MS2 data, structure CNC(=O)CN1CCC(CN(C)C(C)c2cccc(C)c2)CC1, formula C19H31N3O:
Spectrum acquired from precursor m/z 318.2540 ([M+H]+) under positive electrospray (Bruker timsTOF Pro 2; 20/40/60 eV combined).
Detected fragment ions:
Ion m/z   Height    Annotation
318.2540  61        C19H32N3O+
200.1764  34        C10H22N3O+
169.1343  1000      C9H17N2O+
119.0863  265       C9H11+
117.0705  58        C9H9+
110.0972  105       C7H12N+
103.0552  23        C8H7+
101.0715  21        C4H9N2O+
91.0549   91        C7H7+
